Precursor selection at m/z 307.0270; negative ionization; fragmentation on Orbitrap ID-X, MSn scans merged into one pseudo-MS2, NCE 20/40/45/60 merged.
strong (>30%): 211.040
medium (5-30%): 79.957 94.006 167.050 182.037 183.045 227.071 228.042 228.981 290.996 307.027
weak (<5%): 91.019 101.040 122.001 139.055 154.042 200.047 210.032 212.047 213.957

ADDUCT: [M-H]-
FORMULA: C14H12O6S
CLASS: Benzene and substituted derivatives / Benzophenones
NAME: Sulisobenzone
SMILES: COc1cc(O)c(C(=O)c2ccccc2)cc1S(=O)(=O)O
